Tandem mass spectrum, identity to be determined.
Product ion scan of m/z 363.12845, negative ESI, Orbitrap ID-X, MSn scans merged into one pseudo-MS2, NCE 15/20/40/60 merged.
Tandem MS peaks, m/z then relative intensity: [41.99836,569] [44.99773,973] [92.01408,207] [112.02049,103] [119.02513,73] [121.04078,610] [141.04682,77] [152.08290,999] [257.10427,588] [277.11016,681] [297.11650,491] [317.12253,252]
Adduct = [M+HCOO]-
Formula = C13H17F3N4O2
Smiles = CC(C(=O)N1CC(C(N)=O)C(C(F)(F)F)C1)c1cnn(C)c1
